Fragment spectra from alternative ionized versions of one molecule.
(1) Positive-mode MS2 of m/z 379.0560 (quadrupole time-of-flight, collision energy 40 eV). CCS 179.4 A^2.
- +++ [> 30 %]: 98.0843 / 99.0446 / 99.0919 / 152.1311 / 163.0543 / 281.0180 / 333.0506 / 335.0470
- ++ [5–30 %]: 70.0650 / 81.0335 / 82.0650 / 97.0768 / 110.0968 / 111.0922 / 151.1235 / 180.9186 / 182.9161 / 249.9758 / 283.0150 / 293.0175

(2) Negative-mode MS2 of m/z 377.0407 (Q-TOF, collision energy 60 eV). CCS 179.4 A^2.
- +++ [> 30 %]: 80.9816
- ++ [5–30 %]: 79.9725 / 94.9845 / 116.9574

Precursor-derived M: 378.0487 from 379.0560 as [M+H]+; 378.0480 from 377.0407 as [M-H]-.
{"formula": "C14H19ClN2O4S2", "fragments": "from the [M+H]+ precursor, 333.0506 C13H18ClN2O2S2+, 281.0180 C9H14ClN2O2S2+, 99.0919 C5H11N2+, 99.0446 C5H7O2+, 98.0843 C5H10N2+", "smiles": "O=C(O)C(C1CC1)N1CCCN(S(=O)(=O)c2ccc(Cl)s2)CC1", "name": "2-{4-[(5-chlorothiophen-2-yl)sulfonyl]-1,4-diazepan-1-yl}-2-cyclopropylacetic acid"}
